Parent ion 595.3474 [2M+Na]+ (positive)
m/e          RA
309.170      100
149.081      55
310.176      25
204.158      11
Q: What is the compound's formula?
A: C16H22N4O
Q: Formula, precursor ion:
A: C32H44N8NaO2+
Q: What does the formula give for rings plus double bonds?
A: 8
Q: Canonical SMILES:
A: CN(Cc1cccc2c1OC(C)(C)C2)Cc1nncn1C
Q: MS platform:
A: Bruker timsTOF Pro 2
Q: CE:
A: 60 eV
Q: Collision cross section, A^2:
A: 234.8
